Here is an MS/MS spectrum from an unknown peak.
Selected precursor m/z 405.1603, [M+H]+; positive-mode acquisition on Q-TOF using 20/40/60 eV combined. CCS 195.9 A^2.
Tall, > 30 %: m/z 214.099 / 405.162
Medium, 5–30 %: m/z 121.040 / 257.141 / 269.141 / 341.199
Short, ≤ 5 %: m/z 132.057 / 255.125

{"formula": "C19H24N4O4S", "smiles": "O=S(=O)(C1CCOCC1)N1CC2CCCC2(c2nc(-c3cccnc3)no2)C1"}
